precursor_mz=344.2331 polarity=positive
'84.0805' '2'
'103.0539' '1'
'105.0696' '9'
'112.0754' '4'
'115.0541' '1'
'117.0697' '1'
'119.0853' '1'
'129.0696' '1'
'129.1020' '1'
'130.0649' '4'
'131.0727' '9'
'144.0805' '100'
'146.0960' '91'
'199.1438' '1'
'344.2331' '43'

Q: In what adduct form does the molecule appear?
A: [M+H]+
Q: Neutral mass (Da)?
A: 343.2260
Q: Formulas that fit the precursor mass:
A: C20H29N3O2 (-0.4 ppm), C10H27F2N9O2 (+0.7 ppm), C15H30ClN7 (+2.0 ppm), C15H29F4N3O (+3.3 ppm); 11 CHNOPSFCl formulas within 5 ppm
Q: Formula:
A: C20H29N3O2
Q: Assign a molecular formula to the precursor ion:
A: C20H30N3O2+
Q: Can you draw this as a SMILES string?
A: CC(C)C(=O)N1CCC(C(=O)NC2CN(C)Cc3ccccc32)CC1
Q: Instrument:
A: Orbitrap ID-X
Q: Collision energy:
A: stepped or merged NCE 20/30/45/60
